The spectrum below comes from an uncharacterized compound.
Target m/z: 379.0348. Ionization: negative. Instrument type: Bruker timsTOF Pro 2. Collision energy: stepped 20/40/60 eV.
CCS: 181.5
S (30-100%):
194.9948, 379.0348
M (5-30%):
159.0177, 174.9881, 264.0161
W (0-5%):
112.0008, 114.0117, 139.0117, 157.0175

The [M-H]- assignment implies a neutral mass of 379.0348 + 1.0073 = 380.0421 Da.
Accurate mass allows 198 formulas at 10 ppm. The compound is C14H13Cl2F3N4O (+0.6 ppm, 8 rings plus double bonds).
Interpreting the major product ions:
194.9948 C6H3ClF3N2-, loss of C8H9ClN2O
174.9881 C6H2ClF2N2-, loss of C8H10ClFN2O
159.0177 C6H2F3N2-, loss of C8H10Cl2N2O
139.0117 C6HF2N2-, loss of C8H11Cl2FN2O
Cleaved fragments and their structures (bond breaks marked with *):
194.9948 *Nc1ncc(C(F)(F)F)cc1Cl
159.0177 *Nc1ncc(C(F)(F)F)cc1*
Solution: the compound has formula C14H13Cl2F3N4O and SMILES Cn1cc(Cl)cc1C(=O)NCCNc1ncc(C(F)(F)F)cc1Cl.
